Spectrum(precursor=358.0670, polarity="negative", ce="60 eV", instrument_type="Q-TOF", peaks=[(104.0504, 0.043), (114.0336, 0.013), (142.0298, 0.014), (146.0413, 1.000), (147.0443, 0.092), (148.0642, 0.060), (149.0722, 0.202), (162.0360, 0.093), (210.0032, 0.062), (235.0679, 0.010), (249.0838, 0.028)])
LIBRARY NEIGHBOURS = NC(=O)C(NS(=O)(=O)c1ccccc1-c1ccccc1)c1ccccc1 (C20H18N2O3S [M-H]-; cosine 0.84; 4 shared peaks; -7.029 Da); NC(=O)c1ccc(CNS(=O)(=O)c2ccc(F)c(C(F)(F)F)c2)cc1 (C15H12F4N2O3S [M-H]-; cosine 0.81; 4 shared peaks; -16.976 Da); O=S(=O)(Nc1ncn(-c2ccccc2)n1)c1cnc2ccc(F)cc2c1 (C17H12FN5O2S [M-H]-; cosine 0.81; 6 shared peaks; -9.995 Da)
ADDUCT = [M-H]-
FORMULA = C17H14FN3O3S
FRAGMENTS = 210.0032 C9H5FNO2S-; 149.0722 C8H9N2O-; 148.0642 C8H8N2O-; 146.0413 C9H5FN-; 104.0504 C7H6N-
SMILES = NC(=O)Cc1ccc(NS(=O)(=O)c2ccc(F)c3ncccc23)cc1
NAME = 2-[4-(8-fluoroquinoline-5-sulfonamido)phenyl]acetamide
